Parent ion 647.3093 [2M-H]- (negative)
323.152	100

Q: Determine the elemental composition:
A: C18H20N4O2
Q: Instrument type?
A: Bruker timsTOF Pro 2
Q: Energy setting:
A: 20 eV
Q: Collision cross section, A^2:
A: 238.2
